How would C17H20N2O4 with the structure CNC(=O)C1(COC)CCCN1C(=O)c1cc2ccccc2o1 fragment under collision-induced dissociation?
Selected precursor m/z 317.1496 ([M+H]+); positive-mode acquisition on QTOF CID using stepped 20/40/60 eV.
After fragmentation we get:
m/z 145.0291: 100 C9H5O2+ | m/z 258.1133: 80 C15H16NO3+ | m/z 89.0387: 28 C7H5+ | m/z 285.1237: 15 C16H17N2O3+ | m/z 226.0868: 13 C14H12NO2+ | m/z 286.1083: 6 C16H16NO4+ | m/z 198.0919: 5 C13H12NO+ | m/z 199.0991: 4 C13H13NO+ |
m/z 131.0497: 4 | m/z 114.0917: 3 C6H12NO+ | m/z 214.1227: 2 C14H16NO+ | m/z 198.0554: 2 C12H8NO2+
Collision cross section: 172.6
